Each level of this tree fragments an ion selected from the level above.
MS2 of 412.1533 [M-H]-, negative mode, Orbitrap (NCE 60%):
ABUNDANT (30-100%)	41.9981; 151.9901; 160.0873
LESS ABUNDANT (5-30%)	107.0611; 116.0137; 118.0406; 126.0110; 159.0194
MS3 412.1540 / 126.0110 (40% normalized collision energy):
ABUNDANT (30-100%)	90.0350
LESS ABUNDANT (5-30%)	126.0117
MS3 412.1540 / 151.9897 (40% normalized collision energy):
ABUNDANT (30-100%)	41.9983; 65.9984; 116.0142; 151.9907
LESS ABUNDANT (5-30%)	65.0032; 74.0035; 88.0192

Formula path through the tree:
C21H23ClN5O2-, minus C15H18N4O2 gives C6H5ClN-
1. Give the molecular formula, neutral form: C21H24ClN5O2
2. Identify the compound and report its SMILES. C(=O)(NCC(C)C)c1ccc(NC(=O)c2cnc3c(cnn3C(C)C)c2)cc1Cl
